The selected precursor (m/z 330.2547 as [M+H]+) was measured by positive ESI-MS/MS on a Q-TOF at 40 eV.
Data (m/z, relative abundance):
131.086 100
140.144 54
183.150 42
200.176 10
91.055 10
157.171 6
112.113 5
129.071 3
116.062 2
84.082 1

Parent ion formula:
C20H32N3O+
Which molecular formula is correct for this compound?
C20H31N3O
Detected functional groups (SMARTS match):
tertiary amine; urea; benzene ring; piperidine
Give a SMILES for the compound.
N(C(=O)NCCC1CCN(CC)CC1)C1CCCc2ccccc21
